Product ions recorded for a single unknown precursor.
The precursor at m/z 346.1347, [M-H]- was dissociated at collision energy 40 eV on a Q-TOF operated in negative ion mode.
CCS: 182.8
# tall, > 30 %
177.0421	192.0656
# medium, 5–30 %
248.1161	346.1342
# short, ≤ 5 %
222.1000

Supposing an [M-H]- ion, M works out to 346.1347 + 1.0073 = 347.1420 Da.
Formula: C16H21N5O2S, +1.1 ppm, RDBE 9 (one of 63 candidates at 10 ppm).
Candidate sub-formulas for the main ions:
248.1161 C11H14N5O2-, loss of C5H6S
222.1000 C9H12N5O2-, loss of C7H8S
192.0656 C8H8N4O2-, loss of C8H12NS
177.0421 C7H5N4O2-, loss of C9H15NS
For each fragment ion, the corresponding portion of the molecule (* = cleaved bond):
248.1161 *C(C)N(C)Cc1nc2c(=O)n(C)c(=O)n(C)c2[nH]1
222.1000 *N(C)Cc1nc2c(=O)n(C)c(=O)n(C)c2[nH]1
192.0656 *Cc1nc2c(=O)n(C)c(=O)n(C)c2[nH]1
177.0421 *c1nc2c(=O)n(C)c(=O)n(C)c2[nH]1
We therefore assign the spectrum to CC(Cc1ccsc1)N(C)Cc1nc2c(=O)n(C)c(=O)n(C)c2[nH]1, a compound of formula C16H21N5O2S.
